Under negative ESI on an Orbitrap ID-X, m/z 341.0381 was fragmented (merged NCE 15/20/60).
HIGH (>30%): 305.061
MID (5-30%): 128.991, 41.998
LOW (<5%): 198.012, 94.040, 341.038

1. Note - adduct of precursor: [M+Cl]-
2. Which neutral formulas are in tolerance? C8H20Cl2N4O2S (+1.0 ppm), C14H12ClFN4O (+1.1 ppm), C11H12F6O3 (-1.2 ppm), C10H17ClF2O6 (+1.7 ppm), C14H14N2O4S (+4.2 ppm); 37 CHNOPSFCl formulas within 5 ppm
3. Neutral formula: C14H12ClFN4O
4. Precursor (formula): C14H12Cl2FN4O-
5. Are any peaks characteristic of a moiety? 41.998 = cyanate
6. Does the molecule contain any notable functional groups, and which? amide; benzene ring; aryl fluoride; aryl chloride
7. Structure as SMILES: O=C(NC1CN(c2cnccn2)C1)c1cc(F)cc(Cl)c1
